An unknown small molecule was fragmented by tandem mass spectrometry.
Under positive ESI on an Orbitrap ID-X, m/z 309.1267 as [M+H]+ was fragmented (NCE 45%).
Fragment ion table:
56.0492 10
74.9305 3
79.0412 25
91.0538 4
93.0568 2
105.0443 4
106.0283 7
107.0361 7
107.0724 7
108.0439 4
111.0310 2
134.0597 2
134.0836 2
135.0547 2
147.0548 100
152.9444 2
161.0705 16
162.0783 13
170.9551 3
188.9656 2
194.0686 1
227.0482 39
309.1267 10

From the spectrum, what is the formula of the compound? C15H20N2O3S. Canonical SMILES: O=S(=O)(C1CCCCC1)C1CN(C(=O)c2cccnc2)C1.
